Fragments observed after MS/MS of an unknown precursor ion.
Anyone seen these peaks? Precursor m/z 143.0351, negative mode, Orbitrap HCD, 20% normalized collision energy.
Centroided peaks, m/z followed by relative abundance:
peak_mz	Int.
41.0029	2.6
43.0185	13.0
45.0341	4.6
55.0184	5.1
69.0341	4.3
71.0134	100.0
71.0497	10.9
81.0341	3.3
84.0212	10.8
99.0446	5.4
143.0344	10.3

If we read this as [M-H]-, the neutral should be 143.0351 + 1.0073 = 144.0424 Da.
Within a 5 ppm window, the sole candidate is C6H8O4 (error +0.8 ppm, RDBE 3).
Given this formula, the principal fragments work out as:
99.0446 C5H7O2-, loss of carbon dioxide (CO2)
84.0212 C4H4O2-, loss of C2H3O2
71.0497 C4H7O-, loss of C2O3
71.0134 C3H3O2-, loss of C3H4O2
43.0185 C2H3O-, loss of C4H4O3
Compound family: Lipids and lipid-like molecules > Fatty Acyls > Fatty acid esters
Hit: Monoethyl, C6H8O4, CCOC(=O)C=CC(=O)O
